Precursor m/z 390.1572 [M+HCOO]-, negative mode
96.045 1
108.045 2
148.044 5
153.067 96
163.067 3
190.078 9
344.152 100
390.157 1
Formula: C17H20FN5O2
Precursor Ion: C18H21FN5O4-
Fragments: 344.152 C17H19FN5O2-, 190.078 C10H9FN3-, 153.067 C7H9N2O2-
Neutral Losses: CH2O2 (formic acid from the adduct) to 344.152
Name: 3-[1-(4-fluorophenyl)-5-methyl-1H-pyrazol-4-yl]-1-[2-(5-oxopyrrolidin-3-yl)ethyl]urea
Smiles: Cc1c(NC(=O)NCCC2CNC(=O)C2)cnn1-c1ccc(F)cc1
Instrument: Bruker timsTOF Pro 2
Collision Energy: stepped 20/40/60 eV
Ccs: 199.8
